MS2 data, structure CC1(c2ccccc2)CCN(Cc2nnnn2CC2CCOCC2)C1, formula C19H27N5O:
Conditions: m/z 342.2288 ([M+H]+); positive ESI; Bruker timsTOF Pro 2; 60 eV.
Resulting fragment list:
m/z (Th)	height	assignment
70.066	0.03	C4H8N+
77.039	0.03	C6H5+
79.055	0.04	C6H7+
82.066	0.13	C5H8N+
83.073	0.08	C5H9N+
91.055	1.00	C7H7+
103.055	0.16	C8H7+
105.071	0.53	C8H9+
115.055	0.28	C9H7+
117.058	0.12
117.071	0.85	C9H9+
128.063	0.08	C10H8+
129.070	0.13	C10H9+
130.074	0.52
131.082	0.12
132.082	0.55	C9H10N+
143.086	0.14	C11H11+
145.102	0.87	C11H13+
174.129	0.65	C12H16N+
CCS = 187.8
